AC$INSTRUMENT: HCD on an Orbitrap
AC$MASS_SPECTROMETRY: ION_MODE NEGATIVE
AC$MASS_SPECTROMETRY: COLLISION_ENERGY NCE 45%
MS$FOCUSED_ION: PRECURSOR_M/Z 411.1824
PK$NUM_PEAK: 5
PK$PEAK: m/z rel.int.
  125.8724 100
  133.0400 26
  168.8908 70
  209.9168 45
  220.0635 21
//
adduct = [M-H]-
formula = C25H24N4O2
